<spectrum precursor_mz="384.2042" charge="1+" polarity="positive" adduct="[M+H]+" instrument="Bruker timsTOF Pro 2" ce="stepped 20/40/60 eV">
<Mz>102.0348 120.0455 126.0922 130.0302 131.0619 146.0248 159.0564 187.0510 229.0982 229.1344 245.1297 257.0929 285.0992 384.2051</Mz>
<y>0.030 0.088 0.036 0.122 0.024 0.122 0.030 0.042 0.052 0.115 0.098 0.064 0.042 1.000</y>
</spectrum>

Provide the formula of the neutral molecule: C20H25N5O3. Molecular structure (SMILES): C1CC(C)CCN1C(=O)c1ccc(NC(=O)c2cn(C3CCOC3)nn2)cc1.
